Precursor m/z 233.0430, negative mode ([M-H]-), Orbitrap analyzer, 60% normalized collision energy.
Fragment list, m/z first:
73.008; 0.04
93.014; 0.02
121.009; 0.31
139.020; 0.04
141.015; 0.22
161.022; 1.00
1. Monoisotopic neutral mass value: 234.0504
2. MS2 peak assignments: 161.022 C7H4F3O-; 141.015 C7H3F2O-; 121.009 C7H2FO-; 73.008 C6H-
3. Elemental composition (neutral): C10H9F3O3
4. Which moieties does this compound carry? carboxylic acid, benzene ring, trifluoromethyl
5. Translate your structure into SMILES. CC(Oc1ccc(C(F)(F)F)cc1)C(=O)O
